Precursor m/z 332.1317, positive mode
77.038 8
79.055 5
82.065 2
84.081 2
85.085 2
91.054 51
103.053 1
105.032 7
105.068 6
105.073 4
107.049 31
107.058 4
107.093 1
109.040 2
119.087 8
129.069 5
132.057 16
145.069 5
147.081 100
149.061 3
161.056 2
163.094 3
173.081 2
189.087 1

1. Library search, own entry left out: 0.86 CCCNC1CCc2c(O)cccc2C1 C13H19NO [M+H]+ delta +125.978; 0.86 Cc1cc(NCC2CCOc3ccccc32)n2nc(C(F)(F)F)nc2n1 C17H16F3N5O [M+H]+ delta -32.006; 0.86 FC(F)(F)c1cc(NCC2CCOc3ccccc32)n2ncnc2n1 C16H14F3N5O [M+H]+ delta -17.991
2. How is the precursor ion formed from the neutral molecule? [M+H]+
3. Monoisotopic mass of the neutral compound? 331.1242
4. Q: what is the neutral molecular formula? C18H21NO3S
5. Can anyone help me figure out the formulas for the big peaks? 147.081 C10H11O+; 132.057 C9H8O+; 119.087 C9H11+; 107.049 C7H7O+; 91.054 C7H7+
6. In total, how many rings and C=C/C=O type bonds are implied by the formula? 9
7. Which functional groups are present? sulfonamide, benzene ring
8. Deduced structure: Cc1ccc(S(=O)(=O)NCC2CCOc3ccccc32)cc1C
9. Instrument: Bruker timsTOF Pro 2
10. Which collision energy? 40 eV
11. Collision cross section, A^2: 186.2
